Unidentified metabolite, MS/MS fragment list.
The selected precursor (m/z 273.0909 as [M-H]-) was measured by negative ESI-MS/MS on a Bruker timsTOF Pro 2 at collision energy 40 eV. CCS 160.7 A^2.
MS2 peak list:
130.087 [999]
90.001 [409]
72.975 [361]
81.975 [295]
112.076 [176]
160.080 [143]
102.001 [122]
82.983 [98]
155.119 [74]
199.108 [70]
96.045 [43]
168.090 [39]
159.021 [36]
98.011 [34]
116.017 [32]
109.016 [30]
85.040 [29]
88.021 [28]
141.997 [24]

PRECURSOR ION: C11H17N2O4S-
FORMULA: C11H18N2O4S
GROUPS: carboxylic acid; amide; lactam; thioether
SMILES: C(=O)(CN1CSCC1=O)NC(C)(C)CCC(=O)O
NAME: 4-methyl-4-[2-(4-oxo-1,3-thiazolidin-3-yl)acetamido]pentanoic acid
